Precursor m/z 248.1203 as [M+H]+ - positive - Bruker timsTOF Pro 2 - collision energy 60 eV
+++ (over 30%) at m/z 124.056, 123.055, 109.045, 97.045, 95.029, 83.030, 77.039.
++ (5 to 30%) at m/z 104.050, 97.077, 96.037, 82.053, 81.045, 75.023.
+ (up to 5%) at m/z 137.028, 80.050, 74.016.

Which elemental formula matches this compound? C13H14FN3O. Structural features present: amide, benzene ring, pyrazole, aryl fluoride. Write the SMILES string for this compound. Cc1cc(C(=O)Nc2ccc(C)c(F)c2)n(C)n1. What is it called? N-(3-fluoro-4-methylphenyl)-1,3-dimethyl-1H-pyrazole-5-carboxamide.
